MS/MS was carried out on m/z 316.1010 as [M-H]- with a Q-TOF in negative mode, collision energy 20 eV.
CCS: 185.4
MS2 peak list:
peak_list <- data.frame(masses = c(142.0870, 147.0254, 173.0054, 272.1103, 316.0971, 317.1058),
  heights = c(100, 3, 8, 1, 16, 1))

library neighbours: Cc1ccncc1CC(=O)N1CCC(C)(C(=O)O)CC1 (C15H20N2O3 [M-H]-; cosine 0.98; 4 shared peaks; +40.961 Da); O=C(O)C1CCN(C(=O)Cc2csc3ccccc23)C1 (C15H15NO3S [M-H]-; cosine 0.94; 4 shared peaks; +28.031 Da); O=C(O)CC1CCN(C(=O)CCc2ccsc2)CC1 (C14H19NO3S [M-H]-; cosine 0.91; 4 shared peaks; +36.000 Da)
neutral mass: 317.1086
formula: C17H19NO3S
fragments: 173.0054 C10H5OS-, 142.0870 C7H12NO2-
groups: carboxylic acid; amide; benzene ring; piperidine; thiophene
smiles: CC1CCC(C(=O)O)CN1C(=O)Cc1csc2ccccc12
